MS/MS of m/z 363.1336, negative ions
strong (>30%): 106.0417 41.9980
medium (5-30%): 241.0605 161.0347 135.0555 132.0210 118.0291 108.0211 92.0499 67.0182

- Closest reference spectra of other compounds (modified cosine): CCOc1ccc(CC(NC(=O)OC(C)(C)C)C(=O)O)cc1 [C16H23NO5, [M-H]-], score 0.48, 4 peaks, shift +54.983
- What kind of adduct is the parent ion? [M-H]-
- What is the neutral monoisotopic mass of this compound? 364.1423
- Which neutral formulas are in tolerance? C22H21FN2S (-0.2 ppm), C14H25FN4O2S2 (+1.6 ppm), C10H21F4N6O2P (+2.5 ppm), C12H27F2N2O4PS (+3.2 ppm), C21H20N2O4 (-3.9 ppm); 50 CHNOPSFCl formulas within 5 ppm
- Determine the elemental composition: C21H20N2O4
- Calculated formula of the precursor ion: C21H19N2O4-
- Diagnostic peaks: 41.9980 = cyanate
- Key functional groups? amide, methoxy, benzene ring, furan
- Title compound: N-(2-furylmethyl)-3-{[(4-methoxyphenyl)acetyl]amino}benzamide
- Proposed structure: COc1ccc(CC(=O)Nc2cccc(C(=O)NCc3ccco3)c2)cc1
- Instrument: Orbitrap ID-X
- CE: NCE 60
